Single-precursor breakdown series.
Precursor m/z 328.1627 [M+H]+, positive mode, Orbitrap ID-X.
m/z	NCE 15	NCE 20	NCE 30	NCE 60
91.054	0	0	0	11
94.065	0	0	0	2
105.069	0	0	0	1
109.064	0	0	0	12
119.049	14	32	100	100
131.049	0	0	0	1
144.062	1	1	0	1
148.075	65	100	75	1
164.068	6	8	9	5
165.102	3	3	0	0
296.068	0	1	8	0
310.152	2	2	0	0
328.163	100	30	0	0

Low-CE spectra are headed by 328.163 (C16H21F3N3O+); high-CE spectra are headed by 119.049 (C8H7O+).
FRAGMENTS: 148.075 C9H10NO+; 119.049 C8H7O+; 91.054 C7H7+
FORMULA: C16H20F3N3O
SMILES: c1(C(=O)NCC23CNCC2(C(F)(F)F)C3)ccc(CCN)cc1
